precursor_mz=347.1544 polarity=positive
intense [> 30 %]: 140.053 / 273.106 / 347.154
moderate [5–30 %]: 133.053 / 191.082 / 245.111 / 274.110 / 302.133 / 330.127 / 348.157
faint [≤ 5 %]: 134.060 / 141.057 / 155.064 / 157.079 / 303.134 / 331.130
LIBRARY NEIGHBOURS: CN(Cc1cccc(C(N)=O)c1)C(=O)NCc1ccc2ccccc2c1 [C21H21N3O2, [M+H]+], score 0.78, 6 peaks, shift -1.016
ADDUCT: [M+H]+
FORMULA: C17H22N4O2S
PRECURSOR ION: C17H23N4O2S+
SMILES: CC(C)c1nc(CNCc2ccc(C(=O)NCC(N)=O)cc2)cs1
INSTRUMENT: Bruker timsTOF Pro 2
COLLISION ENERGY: 20 eV
CCS: 175.7
